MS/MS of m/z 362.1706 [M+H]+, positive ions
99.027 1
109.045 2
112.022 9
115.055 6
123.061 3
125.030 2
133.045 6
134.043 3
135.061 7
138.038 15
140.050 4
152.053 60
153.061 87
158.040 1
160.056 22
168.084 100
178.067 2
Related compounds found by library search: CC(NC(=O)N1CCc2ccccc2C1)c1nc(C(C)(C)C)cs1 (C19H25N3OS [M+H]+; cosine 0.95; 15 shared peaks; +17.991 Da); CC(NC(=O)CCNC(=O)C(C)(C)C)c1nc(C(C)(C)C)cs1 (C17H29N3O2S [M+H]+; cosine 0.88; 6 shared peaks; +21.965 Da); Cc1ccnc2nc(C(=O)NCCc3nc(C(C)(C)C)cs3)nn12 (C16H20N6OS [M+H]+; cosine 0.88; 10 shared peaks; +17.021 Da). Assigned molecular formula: C19H24FN3OS. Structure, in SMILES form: CC(NC(=O)N1CCc2cc(F)ccc2C1)c1nc(C(C)(C)C)cs1. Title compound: N-[1-(4-tert-butyl-1,3-thiazol-2-yl)ethyl]-6-fluoro-1,2,3,4-tetrahydroisoquinoline-2-carboxamide. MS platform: Bruker timsTOF Pro 2. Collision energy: 60 eV. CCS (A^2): 190.4.
